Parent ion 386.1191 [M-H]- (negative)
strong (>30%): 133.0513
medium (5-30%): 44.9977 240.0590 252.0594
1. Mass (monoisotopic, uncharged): 387.1262
2. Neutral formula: C19H19ClFN5O
3. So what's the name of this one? N-[(3-CHLORO-4-FLUOROPHENYL)METHYL]-1-{[1,2,4]TRIAZOLO[4,3-A]PYRIDIN-3-YL}PIPERIDINE-4-CARBOXAMIDE
4. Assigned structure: O=C(NCc1ccc(F)c(Cl)c1)C1CCN(c2nnc3ccccn23)CC1
5. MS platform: Orbitrap ID-X
6. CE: 45% (normalized)
